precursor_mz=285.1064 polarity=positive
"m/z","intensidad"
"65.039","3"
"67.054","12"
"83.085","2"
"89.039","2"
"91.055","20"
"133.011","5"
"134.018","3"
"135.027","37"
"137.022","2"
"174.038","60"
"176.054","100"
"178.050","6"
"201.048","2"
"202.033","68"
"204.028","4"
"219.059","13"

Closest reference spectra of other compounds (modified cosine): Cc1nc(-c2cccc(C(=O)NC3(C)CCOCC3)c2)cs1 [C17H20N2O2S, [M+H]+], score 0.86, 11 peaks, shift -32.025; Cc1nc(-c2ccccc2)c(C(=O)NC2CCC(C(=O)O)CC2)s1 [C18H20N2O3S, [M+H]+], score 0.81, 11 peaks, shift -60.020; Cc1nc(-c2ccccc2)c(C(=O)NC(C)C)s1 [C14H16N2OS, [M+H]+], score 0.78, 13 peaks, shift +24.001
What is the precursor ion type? [M+H]+
Anyone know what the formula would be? C16H16N2OS
Main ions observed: 219.059 C11H11N2OS+, 202.033 C11H8NOS+, 176.054 C10H10NS+, 174.038 C10H8NS+, 67.054 C5H7+, 65.039 C5H5+
Identify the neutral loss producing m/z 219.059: C5H6
Ring/double-bond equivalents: 10
Which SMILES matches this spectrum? Cc1nc(-c2ccc(C(=O)NC3CC=CC3)cc2)cs1
Instrument: Bruker timsTOF Pro 2
Which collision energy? 40 eV
Collision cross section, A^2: 172.3
